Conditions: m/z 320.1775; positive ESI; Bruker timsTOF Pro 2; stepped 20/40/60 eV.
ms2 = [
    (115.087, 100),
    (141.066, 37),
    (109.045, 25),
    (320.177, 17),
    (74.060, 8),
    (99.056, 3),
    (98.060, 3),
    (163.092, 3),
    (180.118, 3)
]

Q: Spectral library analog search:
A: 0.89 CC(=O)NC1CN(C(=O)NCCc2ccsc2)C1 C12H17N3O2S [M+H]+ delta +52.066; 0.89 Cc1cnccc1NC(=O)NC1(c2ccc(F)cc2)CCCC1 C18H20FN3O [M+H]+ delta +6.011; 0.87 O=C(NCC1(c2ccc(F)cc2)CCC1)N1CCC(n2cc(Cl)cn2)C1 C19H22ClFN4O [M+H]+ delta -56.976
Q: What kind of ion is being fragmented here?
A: [M+H]+
Q: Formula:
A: C17H22FN3O2
Q: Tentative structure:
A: CC(=O)NC1CN(C(=O)NCC2(c3ccc(F)cc3)CCC2)C1
